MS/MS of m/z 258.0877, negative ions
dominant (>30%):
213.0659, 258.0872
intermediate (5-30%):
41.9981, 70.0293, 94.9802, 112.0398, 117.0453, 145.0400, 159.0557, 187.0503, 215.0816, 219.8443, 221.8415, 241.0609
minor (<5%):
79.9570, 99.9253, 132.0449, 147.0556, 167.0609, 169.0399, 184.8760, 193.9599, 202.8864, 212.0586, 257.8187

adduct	[M-H]-
neutral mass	259.0957
candidate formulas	C10H17ClF3NO (-0.4 ppm), C7H14N7O2P (+1.2 ppm), C13H13N3O3 (-2.8 ppm); 8 CHNOPSFCl formulas within 5 ppm
formula	C13H13N3O3
precursor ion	C13H12N3O3-
fragments	241.0609 C13H9N2O3-; 213.0659 C12H9N2O2-; 187.0503 C10H7N2O2-; 70.0293 C3H4NO-; 41.9981 CNO-
class	Isoindolines
groups	lactam, imide, aniline nitrogen, benzene ring
smiles	Nc1cccc2c1CN(C1CCC(=O)NC1=O)C2=O
name	Lenalidomide
instrument	Orbitrap ID-X
collision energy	merged NCE 20/30/60
